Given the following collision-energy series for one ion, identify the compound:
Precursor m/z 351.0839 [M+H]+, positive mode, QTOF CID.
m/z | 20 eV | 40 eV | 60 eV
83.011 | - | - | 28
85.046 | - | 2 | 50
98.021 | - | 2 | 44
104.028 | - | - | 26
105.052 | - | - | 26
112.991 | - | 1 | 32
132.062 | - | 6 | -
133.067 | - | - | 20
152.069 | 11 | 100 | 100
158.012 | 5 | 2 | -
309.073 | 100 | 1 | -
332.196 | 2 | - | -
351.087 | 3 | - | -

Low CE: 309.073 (C11H13ClF3N4O+) most intense. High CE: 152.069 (C6H9F3N+) most intense.
Fragments: 309.073 C11H13ClF3N4O+; 152.069 C6H9F3N+; 105.052 C5H7F2+; 98.021 C2H3F3N+; 83.011 C2H2F3+
Formula: C13H14ClF3N4O2
Smiles: CC(=O)N1CC(NC(=O)c2ncncc2Cl)CCC1C(F)(F)F
